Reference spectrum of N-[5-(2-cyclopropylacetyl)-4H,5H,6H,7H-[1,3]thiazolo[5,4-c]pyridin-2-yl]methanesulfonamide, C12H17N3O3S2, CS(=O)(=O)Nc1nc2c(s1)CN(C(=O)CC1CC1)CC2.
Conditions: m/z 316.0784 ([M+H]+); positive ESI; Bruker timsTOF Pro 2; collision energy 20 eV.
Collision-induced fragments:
- 316.079  999 [C12H18N3O3S2+]
- 217.011  575 [C7H9N2O2S2+]
- 237.094  471 [C11H15N3OS+]
- 234.037  339 [C7H12N3O2S2+]
- 260.015  158 [C8H10N3O3S2+]
- 139.033  135 [C6H7N2S+]
- 178.110  130
- 205.010  116 [C6H9N2O2S2+]
- 236.086  114 [C11H14N3OS+]
- 150.079  100
- 219.006  73
- 112.077  47 [C6H10NO+]
- 236.033  43
- 182.039  42 [C7H8N3OS+]
- 204.112  30
Collision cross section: 176.6
